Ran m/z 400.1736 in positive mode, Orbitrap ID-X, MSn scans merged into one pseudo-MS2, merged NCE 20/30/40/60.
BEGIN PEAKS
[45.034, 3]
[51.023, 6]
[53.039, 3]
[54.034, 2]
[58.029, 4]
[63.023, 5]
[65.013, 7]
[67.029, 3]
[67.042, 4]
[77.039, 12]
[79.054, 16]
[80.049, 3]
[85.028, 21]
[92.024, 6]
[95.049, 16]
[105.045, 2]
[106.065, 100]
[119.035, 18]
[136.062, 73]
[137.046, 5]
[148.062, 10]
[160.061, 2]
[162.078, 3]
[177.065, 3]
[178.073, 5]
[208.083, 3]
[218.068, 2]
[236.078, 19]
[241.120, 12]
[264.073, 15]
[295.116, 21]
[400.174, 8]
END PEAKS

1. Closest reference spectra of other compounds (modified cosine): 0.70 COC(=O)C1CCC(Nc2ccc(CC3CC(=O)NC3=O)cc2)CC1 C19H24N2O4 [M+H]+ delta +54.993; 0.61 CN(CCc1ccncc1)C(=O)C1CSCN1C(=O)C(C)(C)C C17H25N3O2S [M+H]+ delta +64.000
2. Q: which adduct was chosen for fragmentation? [M+H]+
3. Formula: C18H21N7O4
4. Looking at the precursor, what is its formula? C18H22N7O4+
5. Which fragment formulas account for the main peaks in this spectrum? 295.116 C11H15N6O4+, 236.078 C9H10N5O3+, 136.062 C5H6N5+, 106.065 C7H8N+, 85.028 C4H5O2+
6. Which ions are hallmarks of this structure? 136.062 = protonated adenine, 77.039 = phenyl
7. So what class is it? Nucleosides, nucleotides, and analogues / Purine nucleosides
8. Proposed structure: CNC(=O)C1OC(n2cnc3c(NCc4ccc(N)cc4)ncnc32)C(O)C1O
9. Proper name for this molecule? Ab-meca
